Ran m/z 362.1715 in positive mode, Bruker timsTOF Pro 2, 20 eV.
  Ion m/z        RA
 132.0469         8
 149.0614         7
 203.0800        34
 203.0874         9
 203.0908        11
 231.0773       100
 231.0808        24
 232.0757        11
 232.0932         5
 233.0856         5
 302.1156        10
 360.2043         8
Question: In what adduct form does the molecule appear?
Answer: [M+H]+
Question: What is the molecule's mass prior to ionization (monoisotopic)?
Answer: 361.1638
Question: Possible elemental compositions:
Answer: C18H23N3O5 (+1.3 ppm), C17H28ClNO5 (-3.8 ppm), C17H24N5O2P (-7.0 ppm), C11H23F4N7S (-8.2 ppm), C20H25FNO2P (+9.8 ppm); 66 CHNOPSFCl formulas within 10 ppm
Question: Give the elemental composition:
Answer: C18H23N3O5
Question: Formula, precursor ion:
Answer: C18H24N3O5+
Question: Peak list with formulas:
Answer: 302.1156 C15H16N3O4+, 231.0773 C12H11N2O3+
Question: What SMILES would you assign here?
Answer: CCn1c(=O)c2ccccc2n(CC(=O)NCCC(=O)OC(C)C)c1=O
Question: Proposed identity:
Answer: propan-2-yl 3-[2-(3-ethyl-2,4-dioxo-1,2,3,4-tetrahydroquinazolin-1-yl)acetamido]propanoate
